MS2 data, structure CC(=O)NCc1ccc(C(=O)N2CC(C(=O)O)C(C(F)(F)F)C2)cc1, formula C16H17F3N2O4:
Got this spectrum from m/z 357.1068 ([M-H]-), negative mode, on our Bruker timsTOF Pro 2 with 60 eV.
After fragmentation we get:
102.0338: 100.0, 210.0780: 25.8, 203.0829: 17.6, 116.0499: 11.6, 209.0740: 7.6, 131.0621: 7.0, 117.0455: 5.2, 127.0310: 4.6
CCS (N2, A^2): 183.3
